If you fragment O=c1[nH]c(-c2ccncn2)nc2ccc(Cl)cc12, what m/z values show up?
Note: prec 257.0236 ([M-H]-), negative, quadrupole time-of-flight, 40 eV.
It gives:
- Dominant (30-100%): 257.024 221.047
- Intermediate (5-30%): 116.015 193.055
- Minor (0-5%): 203.002 230.013 179.049 179.001
